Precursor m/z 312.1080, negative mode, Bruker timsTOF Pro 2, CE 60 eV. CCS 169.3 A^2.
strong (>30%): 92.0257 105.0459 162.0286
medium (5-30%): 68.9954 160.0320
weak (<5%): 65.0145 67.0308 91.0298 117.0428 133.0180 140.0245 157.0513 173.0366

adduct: [M-H]-
fragments: 162.0286 C5H3F3N3-; 105.0459 C6H5N2-; 92.0257 C4H2N3-; 68.9954 CF3-
formula: C13H14F3N5O
rdbe: 8
smiles: COC1CC(c2ncc[nH]2)N(c2nccc(C(F)(F)F)n2)C1
name: 2-[(4R)-2-(1H-imidazol-2-yl)-4-methoxypyrrolidin-1-yl]-4-(trifluoromethyl)pyrimidine
